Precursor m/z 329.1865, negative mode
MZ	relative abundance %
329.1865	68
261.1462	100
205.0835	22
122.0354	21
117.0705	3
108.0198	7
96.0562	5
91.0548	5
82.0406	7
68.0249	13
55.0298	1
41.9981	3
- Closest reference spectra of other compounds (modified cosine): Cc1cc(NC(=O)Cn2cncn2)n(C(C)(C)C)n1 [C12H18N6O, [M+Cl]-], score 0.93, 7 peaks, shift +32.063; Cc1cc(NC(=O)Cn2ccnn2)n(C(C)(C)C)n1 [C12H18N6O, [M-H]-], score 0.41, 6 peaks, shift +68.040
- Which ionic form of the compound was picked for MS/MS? [M-H]-
- exact_mass_neutral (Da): 330.1943
- What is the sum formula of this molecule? C19H26N2O3
- Top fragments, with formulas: 91.0548 C7H7-
- Unsaturation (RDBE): 8
- Connectivity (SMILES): O=C(O)C1CCN(C(=O)N2CCC(Cc3ccccc3)CC2)CC1
- MS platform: Orbitrap ID-X
- CE: stepped or merged NCE 20/45/60
